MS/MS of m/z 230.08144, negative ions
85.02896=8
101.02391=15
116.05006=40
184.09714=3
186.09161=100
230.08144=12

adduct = [M-H]-
formula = C13H13NO3
fragments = 186.09161 C12H12NO-; 116.05006 C8H6N-; 101.02391 C4H5O3-
neutral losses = CO2 (carbon dioxide) to 186.09161
smiles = c12ccccc1CN(C(=O)C1(C(=O)O)CC1)C2
instrument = Orbitrap ID-X
collision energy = NCE 15
